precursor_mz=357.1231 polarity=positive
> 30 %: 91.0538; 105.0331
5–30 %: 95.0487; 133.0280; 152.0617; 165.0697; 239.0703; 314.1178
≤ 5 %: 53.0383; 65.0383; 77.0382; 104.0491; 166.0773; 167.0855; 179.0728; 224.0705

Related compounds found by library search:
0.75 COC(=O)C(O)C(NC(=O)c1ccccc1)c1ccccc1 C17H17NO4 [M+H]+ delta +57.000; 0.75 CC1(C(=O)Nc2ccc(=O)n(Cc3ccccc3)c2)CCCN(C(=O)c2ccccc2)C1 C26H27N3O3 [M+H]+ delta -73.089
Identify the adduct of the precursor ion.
[M+H]+
Best-fit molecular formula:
C22H16N2O3
Interpret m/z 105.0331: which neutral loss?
C15H12N2O2
Which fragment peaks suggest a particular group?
105.0331 = benzoyl; 91.0538 = benzyl/tropylium
Unsaturation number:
16
Structure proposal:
c1cccc(-c2nnc(-c3cccc(C(=O)OCc4ccccc4)c3)o2)c1
Molecule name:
benzyl 3-(5-phenyl-1,3,4-oxadiazol-2-yl)benzoate
MS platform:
Orbitrap ID-X
Collision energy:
NCE 60%
